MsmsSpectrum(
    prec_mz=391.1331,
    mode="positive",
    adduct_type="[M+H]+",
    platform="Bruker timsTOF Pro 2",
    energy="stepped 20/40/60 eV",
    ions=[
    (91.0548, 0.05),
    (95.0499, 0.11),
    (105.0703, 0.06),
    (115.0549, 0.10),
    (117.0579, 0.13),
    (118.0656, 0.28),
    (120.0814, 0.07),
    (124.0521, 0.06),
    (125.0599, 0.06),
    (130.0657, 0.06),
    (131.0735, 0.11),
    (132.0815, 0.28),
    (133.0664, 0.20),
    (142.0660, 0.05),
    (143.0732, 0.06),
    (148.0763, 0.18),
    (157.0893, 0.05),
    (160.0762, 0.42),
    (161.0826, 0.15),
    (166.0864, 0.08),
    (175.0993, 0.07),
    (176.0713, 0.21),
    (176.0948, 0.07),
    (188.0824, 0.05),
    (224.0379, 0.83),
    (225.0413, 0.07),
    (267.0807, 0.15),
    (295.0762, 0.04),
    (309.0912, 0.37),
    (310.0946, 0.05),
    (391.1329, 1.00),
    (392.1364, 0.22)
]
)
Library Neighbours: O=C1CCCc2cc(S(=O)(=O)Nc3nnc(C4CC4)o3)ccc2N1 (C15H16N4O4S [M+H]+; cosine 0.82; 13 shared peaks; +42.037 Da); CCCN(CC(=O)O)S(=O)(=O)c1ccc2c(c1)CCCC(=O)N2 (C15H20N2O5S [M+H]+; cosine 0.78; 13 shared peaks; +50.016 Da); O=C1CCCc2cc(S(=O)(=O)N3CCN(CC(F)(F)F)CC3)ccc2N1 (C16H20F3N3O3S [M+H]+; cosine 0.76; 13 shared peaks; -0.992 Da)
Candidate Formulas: C19H22N2O5S (+2.3 ppm), C22H27ClS2 (+4.0 ppm), C21H23ClO5 (+6.2 ppm), C22H16F2N4O (-8.7 ppm), C14H18ClF3N8 (-9.4 ppm); 147 CHNOPSFCl formulas within 10 ppm
Formula: C19H22N2O5S
Precursor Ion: C19H23N2O5S+
Fragments: 309.0912 C14H17N2O4S+; 224.0379 C10H10NO3S+; 160.0762 C10H10NO+
Name: 7-{[3-(5-methylfuran-2-yl)morpholin-4-yl]sulfonyl}-2,3,4,5-tetrahydro-1H-1-benzazepin-2-one
Smiles: Cc1ccc(C2COCCN2S(=O)(=O)c2ccc3c(c2)CCCC(=O)N3)o1
